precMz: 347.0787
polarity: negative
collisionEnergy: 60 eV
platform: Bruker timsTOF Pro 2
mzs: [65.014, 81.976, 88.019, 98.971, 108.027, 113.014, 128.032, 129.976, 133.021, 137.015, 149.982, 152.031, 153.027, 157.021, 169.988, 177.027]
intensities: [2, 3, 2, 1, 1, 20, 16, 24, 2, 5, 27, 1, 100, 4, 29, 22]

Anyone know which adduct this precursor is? [M-H]-
Formula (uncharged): C16H14F2N4OS
Substructures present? amide, aniline nitrogen, nitrile, benzene ring, thiazole, aryl fluoride
Assigned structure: N#CC1CCCC1NC(=O)c1csc(Nc2cc(F)cc(F)c2)n1
